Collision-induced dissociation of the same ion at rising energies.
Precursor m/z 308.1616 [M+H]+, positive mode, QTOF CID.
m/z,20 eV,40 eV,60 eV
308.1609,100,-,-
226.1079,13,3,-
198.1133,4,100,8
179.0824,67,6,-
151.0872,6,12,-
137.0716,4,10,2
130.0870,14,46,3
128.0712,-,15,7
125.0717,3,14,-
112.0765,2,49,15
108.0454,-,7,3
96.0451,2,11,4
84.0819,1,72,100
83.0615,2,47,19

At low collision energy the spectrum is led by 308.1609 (C15H22N3O4+); at high energy, 84.0819 (C5H10N+) takes over.
Question: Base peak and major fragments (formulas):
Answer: 198.1133 C10H16NO3+; 179.0824 C9H11N2O2+; 151.0872 C8H11N2O+; 130.0870 C6H12NO2+; 128.0712 C6H10NO2+; 125.0717 C6H9N2O+; 112.0765 C6H10NO+; 96.0451 C5H6NO+
Question: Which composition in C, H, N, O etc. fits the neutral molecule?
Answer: C15H21N3O4
Question: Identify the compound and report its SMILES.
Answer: C1CC1c1noc(CCCC(=O)N2CCC(C)(C(=O)O)C2)n1
